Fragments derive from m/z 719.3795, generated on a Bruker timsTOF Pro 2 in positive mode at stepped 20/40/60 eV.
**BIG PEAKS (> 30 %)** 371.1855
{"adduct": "[2M+Na]+", "neutral_mass": "348.1950", "formula": "C21H24N4O"}
